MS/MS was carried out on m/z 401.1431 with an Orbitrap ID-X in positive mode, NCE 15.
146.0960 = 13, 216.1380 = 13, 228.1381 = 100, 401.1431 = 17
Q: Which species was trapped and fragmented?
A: [M+H]+
Q: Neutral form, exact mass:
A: 400.1354
Q: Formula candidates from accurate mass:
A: C19H25FO6S (+0.6 ppm), C13H24ClF2N6O2P (+0.8 ppm), C22H22ClFN2O2 (+1.1 ppm), C14H23ClF6N2O2 (+1.5 ppm), C15H24F3N2O5P (-4.2 ppm); 82 CHNOPSFCl formulas within 5 ppm
Q: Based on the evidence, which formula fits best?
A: C22H22ClFN2O2
Q: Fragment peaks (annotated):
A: 228.1381 C15H18NO+; 216.1380 C14H18NO+; 146.0960 C10H12N+
Q: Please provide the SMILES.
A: O=C(NCc1ccc2c(c1)CCCN2C(=O)C1CCC1)c1cc(F)ccc1Cl
Q: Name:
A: 2-CHLORO-N-[(1-CYCLOBUTANECARBONYL-1,2,3,4-TETRAHYDROQUINOLIN-6-YL)METHYL]-5-FLUOROBENZAMIDE
